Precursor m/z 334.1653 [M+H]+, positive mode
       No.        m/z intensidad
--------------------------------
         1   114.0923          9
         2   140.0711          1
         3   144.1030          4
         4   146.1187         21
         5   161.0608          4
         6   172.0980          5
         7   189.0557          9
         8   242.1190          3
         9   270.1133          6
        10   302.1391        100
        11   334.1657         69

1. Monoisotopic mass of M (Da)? 333.1576
2. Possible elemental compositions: C18H23NO5 (+1.2 ppm), C13H23F4NO4 (+5.1 ppm), C19H24FNOS (+5.3 ppm), C11H23F4N5S (-9.0 ppm); 39 CHNOPSFCl formulas within 10 ppm
3. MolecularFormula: C18H23NO5
4. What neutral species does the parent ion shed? CH4O (methanol) to 302.1391
5. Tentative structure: COCC1CC(OC)CN1C(=O)Cc1coc2cc(OC)ccc12
6. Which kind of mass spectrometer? Bruker timsTOF Pro 2
7. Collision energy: 20 eV
8. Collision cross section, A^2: 176.7
